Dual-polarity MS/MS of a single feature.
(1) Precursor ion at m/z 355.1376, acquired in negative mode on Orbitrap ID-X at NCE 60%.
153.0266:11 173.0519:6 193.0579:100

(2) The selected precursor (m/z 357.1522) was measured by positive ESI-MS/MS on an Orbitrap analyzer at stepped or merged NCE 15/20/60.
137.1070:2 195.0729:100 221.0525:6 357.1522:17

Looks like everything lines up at 356.1449 from 355.1376 as [M-H]-; 356.1449 from 357.1522 as [M+H]+ neutral.
Formula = C19H18F2N4O
Fragments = from the [M+H]+ precursor, 221.0525 C11H7F2N2O+; 195.0729 C10H9F2N2+
Smiles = Cc1cc(NC(=O)Nc2ccc(N(C)C)cc2)c2cc(F)cc(F)c2n1
